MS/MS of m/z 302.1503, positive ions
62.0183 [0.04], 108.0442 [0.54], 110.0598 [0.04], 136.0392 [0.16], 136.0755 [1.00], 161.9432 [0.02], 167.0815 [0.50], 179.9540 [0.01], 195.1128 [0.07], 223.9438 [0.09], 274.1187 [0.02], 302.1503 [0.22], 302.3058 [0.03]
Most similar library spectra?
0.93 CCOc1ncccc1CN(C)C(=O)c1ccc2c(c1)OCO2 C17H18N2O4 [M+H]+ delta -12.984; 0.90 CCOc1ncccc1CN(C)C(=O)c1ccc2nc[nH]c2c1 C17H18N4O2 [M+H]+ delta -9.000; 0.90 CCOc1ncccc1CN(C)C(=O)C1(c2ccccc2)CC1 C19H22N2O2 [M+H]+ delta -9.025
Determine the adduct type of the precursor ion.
[M+H]+
Monoisotopic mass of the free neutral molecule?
301.1426
Formulas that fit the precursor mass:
C8H21ClFN7O2 (+0.3 ppm), C16H19N3O3 (+1.3 ppm), C10H25Cl2N5O (-2.0 ppm), C14H24NO4P (-4.2 ppm); 16 CHNOPSFCl formulas within 5 ppm
Chemical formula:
C16H19N3O3
Assigned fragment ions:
195.1128 C10H15N2O2+; 167.0815 C8H11N2O2+; 136.0755 C8H10NO+; 136.0392 C7H6NO2+; 110.0598 C6H8NO+; 108.0442 C6H6NO+
Give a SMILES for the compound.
CCOc1ncccc1CN(C)C(=O)c1ccc(OC)nc1
Annotated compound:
N-[(2-ETHOXYPYRIDIN-3-YL)METHYL]-6-METHOXY-N-METHYLPYRIDINE-3-CARBOXAMIDE
Instrument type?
Orbitrap ID-X
Which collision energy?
NCE 20
